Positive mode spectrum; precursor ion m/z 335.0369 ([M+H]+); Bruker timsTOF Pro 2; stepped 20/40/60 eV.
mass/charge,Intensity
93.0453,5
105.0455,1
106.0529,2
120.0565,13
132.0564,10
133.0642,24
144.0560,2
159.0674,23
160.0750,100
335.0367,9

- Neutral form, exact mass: 334.0291
- Formula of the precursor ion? C14H12ClN4O2S+
- Main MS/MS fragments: 159.0674 C8H7N4+, 93.0453 C5H5N2+
- Which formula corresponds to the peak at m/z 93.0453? C5H5N2+
- Which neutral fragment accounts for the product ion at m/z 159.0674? C6H5ClO2S
- Which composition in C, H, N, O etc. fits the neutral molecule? C14H11ClN4O2S
- DBE: 11
- Which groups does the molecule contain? sulfonamide; benzene ring; pyridine; pyrazole; aryl chloride
- Identified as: 2-chloro-N-[2-(1H-pyrazol-1-yl)pyridin-3-yl]benzene-1-sulfonamide
- Structure, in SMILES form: c1ccnn1-c1ncccc1NS(=O)(=O)c1ccccc1Cl
